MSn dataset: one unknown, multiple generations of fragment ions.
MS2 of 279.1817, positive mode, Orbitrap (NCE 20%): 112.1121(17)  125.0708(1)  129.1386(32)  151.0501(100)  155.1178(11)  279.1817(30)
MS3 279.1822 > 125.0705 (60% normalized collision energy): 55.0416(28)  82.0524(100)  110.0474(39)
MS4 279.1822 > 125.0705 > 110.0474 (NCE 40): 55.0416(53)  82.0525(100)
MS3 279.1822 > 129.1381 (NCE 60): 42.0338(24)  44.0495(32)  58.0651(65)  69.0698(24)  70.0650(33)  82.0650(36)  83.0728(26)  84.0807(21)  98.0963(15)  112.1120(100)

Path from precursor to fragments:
C14H23N4O2+ -(C8H14N2O)-> C6H9N2O+ -(CH3)-> C5H6N2O+
C14H23N4O2+ -(C7H6N2O2)-> C7H17N2+
Precursor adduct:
[M+H]+
What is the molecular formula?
C14H22N4O2
Annotation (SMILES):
COc1ccc(NC(=O)NCC2CCN(C)CC2)cn1
